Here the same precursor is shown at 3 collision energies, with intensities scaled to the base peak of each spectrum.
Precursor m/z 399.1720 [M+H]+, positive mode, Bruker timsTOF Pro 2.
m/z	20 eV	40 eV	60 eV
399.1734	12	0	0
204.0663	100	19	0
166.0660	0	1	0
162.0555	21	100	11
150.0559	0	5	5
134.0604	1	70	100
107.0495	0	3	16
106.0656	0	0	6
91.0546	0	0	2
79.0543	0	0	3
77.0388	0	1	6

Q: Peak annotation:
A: 134.0604 C8H8NO+; 107.0495 C7H7O+
Q: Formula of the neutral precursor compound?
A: C22H23FN2O4
Q: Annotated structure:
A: O=C1COc2ccccc2N1CCC(=O)N(c1cccc(F)c1)C1CCOCC1
